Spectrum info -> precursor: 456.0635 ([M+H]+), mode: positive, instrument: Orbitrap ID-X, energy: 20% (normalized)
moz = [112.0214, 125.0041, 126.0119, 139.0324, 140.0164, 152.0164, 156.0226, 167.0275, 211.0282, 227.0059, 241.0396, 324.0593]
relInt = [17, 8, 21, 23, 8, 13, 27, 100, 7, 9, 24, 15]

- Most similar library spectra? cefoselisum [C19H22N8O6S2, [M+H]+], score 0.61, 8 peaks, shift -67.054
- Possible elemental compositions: C17H7F6N7O2 (-0.7 ppm), C16H12ClF2N7O5 (+1.3 ppm), C16H17N5O7S2 (-1.6 ppm), C26H10N5O2P (-2.2 ppm), C14H8F3N9O6 (+2.8 ppm); 177 CHNOPSFCl formulas within 5 ppm
- Formula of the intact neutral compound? C16H17N5O7S2
- Assign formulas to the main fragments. 167.0275 C7H7N2OS+, 156.0226 C5H6N3OS+, 126.0119 C4H4N3S+
- Biosynthetic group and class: Amino acids and Peptides / β-lactams / Cephalosporins
- Groups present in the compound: carboxylic acid, ester, amide, lactam, thioether, thiazole
- Molecular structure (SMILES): CON=C(C(=O)NC1C(=O)N2C(C(=O)O)=C(COC(C)=O)CSC12)c1csc(N)n1
- Proposed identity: cefotaxime
- Natural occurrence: Melodinus khasianus, Melodinus cochinchinensis
